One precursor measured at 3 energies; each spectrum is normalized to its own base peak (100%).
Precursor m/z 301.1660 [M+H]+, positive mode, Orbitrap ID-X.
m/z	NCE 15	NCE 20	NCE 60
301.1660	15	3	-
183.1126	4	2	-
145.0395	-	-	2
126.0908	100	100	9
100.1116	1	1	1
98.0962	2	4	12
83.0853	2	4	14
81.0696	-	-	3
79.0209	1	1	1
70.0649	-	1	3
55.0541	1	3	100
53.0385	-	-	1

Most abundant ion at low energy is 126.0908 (C7H12NO+); at high energy it is 55.0541 (C4H7+).
fragments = 126.0908 C7H12NO+; 98.0962 C6H12N+; 83.0853 C6H11+; 55.0541 C4H7+
formula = C16H20N4O2
smiles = O=C(NCc1nc(-c2ccccc2)no1)N1CCCCCC1
